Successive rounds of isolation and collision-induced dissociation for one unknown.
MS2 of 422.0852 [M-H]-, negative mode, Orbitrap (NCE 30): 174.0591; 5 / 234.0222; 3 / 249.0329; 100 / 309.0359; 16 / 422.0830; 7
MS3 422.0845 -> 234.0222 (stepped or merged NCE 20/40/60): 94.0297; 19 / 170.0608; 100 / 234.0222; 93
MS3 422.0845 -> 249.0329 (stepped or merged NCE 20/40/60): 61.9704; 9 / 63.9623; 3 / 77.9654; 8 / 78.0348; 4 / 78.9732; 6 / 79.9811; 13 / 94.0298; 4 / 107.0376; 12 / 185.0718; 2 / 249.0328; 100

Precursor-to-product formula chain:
C18H20N3O5S2- -(C7H11NO2S)-> C11H9N2O3S-
Composition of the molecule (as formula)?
C18H21N3O5S2
Compound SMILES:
CC1(C)SCCN(S(=O)(=O)c2ccc(Oc3ccncc3)cc2)C1C(=O)NO
Which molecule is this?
Prinomastat
